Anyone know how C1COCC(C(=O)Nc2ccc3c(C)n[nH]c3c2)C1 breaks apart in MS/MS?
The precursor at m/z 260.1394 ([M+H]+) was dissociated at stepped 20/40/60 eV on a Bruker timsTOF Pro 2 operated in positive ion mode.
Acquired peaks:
260.140 100 C14H18N3O2+
174.067 7 C9H8N3O+
160.088 5 C9H10N3+
149.071 6
148.088 85 C8H10N3+
146.072 5 C8H8N3+
133.064 11
132.067 5 C8H8N2+
131.061 6 C8H7N2+
121.076 6
107.060 14
80.049 15 C5H6N+
Ion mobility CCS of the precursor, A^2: 165.0
